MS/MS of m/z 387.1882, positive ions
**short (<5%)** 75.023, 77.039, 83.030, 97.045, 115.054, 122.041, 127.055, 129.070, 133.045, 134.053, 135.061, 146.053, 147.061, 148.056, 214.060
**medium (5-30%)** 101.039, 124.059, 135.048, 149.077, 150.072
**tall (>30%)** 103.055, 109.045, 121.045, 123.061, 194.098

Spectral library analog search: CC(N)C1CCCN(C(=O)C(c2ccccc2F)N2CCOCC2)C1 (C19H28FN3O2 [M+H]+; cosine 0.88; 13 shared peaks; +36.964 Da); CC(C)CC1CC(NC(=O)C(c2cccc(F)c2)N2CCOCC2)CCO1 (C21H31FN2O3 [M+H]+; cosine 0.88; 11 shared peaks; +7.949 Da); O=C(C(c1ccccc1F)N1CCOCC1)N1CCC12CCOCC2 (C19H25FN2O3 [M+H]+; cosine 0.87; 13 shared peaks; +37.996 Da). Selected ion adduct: [M+H]+. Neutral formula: C22H24F2N2O2. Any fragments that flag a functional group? 109.045 = fluorobenzyl, 77.039 = phenyl. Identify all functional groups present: amide, tertiary amine, benzene ring, morpholine, aryl fluoride. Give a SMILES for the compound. C(C(=O)NCC1(c2ccc(F)cc2)CC1)(c1ccccc1F)N1CCOCC1. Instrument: Bruker timsTOF Pro 2. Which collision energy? 60 eV. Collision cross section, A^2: 187.3.
